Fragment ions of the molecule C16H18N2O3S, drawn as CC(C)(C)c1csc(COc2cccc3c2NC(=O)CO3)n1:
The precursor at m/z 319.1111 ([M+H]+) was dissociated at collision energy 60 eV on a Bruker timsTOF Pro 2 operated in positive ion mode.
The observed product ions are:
low abundance, 0-5% | 97.012,139.046 [C7H9NS+]
less abundant, 5-30% | 99.027,112.023,113.043,155.077 [C8H13NS+]
abundant, 30-100% | 140.054 [C7H10NS+]
CCS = 171.0
